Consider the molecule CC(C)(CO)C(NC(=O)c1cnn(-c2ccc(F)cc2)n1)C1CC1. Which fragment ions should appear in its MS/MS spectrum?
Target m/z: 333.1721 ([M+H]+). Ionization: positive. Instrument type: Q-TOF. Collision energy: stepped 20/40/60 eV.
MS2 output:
>30%: 190.0420 [C9H5FN3O+]; 207.0683 [C9H8FN4O+]. 5-30%: 109.1017 [C8H13+]; 135.0369; 134.0404; 333.1726 [C17H22FN4O2+]. <5%: 107.0295; 81.0703 [C6H9+]; 83.0291; 303.1626 [C16H20FN4O+]; 83.0860 [C6H11+].
Collision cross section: 181.5
